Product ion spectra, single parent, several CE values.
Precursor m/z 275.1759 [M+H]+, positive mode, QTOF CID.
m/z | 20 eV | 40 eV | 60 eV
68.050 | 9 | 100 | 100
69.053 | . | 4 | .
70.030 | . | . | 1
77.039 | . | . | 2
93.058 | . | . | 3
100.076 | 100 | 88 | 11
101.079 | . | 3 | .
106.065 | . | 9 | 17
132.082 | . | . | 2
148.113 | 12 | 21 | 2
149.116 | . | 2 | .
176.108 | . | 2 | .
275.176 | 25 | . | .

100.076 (C5H10NO+) is most intense at low collision energy but is overtaken by 68.050 (C4H6N+) at high collision energy.
fragments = 148.113 C10H14N+; 106.065 C7H8N+; 100.076 C5H10NO+; 68.050 C4H6N+
formula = C16H22N2O2
smiles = CC1(C)CN(C(=O)C2CC(OC)CN2)c2ccccc21
name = 1-[(2R,4R)-4-methoxypyrrolidine-2-carbonyl]-3,3-dimethyl-2,3-dihydro-1H-indole
